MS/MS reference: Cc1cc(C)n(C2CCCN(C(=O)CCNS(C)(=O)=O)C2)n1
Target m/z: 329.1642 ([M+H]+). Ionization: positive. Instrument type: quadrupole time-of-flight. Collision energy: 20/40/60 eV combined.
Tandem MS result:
84.081 | 96 <C5H10N+>; 88.076 | 2; 97.076 | 4 <C5H9N2+>; 108.012 | 9 <C2H6NO2S+>; 116.062 | 6; 131.118 | 3; 138.092 | 7 <C8H12NO+>; 150.023 | 3 <C4H8NO3S+>; 179.049 | 2; 196.979 | 2; 233.096 | 21 <C9H17N2O3S+>; 234.161 | 3 <C13H20N3O+>; 329.165 | 100 <C14H25N4O3S+>
Collision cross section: 166.4
